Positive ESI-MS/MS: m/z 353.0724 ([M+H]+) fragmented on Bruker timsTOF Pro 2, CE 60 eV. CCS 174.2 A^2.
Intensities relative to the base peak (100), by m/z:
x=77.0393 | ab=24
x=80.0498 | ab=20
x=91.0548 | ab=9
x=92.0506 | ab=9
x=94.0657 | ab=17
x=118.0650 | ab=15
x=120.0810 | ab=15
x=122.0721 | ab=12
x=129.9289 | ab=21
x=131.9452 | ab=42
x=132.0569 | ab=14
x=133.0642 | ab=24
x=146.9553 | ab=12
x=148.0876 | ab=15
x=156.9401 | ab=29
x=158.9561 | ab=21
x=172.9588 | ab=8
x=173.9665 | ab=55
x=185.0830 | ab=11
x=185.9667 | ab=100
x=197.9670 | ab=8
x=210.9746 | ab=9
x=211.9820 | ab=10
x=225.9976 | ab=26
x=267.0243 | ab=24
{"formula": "C13H17BrN6O", "rdbe": "8", "groups": "methoxy, piperidine, pyrimidine, aryl bromide", "smiles": "COCc1n[nH]c(C2CCCCN2c2ncncc2Br)n1"}
